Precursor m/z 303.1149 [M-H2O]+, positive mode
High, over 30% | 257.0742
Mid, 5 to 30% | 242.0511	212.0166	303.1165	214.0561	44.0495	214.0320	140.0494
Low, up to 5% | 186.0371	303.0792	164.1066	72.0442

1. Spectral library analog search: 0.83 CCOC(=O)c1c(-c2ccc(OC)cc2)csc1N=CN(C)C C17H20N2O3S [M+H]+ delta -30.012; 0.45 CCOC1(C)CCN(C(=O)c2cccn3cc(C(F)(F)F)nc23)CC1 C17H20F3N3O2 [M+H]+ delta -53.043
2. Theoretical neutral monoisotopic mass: 321.1259
3. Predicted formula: C14H19N5O2S
4. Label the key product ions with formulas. 44.0495 C2H6N+
5. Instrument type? Orbitrap ID-X
6. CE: stepped or merged NCE 15/20/30/60
